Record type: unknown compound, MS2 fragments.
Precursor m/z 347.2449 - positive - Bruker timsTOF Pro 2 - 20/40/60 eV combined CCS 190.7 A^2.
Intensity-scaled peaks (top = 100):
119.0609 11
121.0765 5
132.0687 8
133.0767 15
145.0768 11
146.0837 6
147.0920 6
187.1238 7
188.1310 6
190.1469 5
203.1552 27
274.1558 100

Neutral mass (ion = [M+H]+): 347.2449 - 1.0073 = 346.2376 Da.
Formula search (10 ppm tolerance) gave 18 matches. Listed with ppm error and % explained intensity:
C12H30N10S +0.2 ppm, 53%
C19H30N4O2 +2.2 ppm, 97%
C9H28F2N10O2 +3.3 ppm, 52%
C24H30N2 -9.5 ppm, 49%
C15H26N10 +9.9 ppm, 49%
Fragment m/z 203.1552 (C13H19N2+) is derivable from C19H30N4O2 only; C12H30N10S lacks the atoms for it.
The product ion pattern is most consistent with C19H30N4O2 (mass error +2.2 ppm, RDBE 7).
Product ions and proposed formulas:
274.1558 C15H20N3O2+, loss of C4H11N
203.1552 C13H19N2+, loss of C6H12N2O2
187.1238 C12H15N2+, loss of C7H16N2O2
145.0768 C9H9N2+, loss of C10H22N2O2
133.0767 C8H9N2+, loss of C11H22N2O2
132.0687 C8H8N2+, loss of C11H23N2O2
119.0609 C7H7N2+, loss of C12H24N2O2
Annotated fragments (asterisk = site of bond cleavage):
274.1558 *C(=O)NC(=O)CNc1ccccc1N1CCCCCC1
203.1552 *CNc1ccccc1N1CCCCCC1
187.1238 *Nc1ccccc1N1CCCCCC1
The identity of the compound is O=C(NCC(C)C)NC(=O)CNc1ccccc1N1CCCCCC1, formula C19H30N4O2.
